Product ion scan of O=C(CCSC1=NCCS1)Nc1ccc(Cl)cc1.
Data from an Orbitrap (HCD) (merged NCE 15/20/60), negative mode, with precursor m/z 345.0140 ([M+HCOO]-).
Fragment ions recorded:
strong (>30%): 126.0117 [C6H5ClN-] 223.0636 299.0081 [C12H12ClN2OS2-]
medium (5-30%): 57.9754 [CNS-] 70.0661
weak (<5%): 44.9980 172.0214 239.0036 [C10H8ClN2OS-] 298.9695
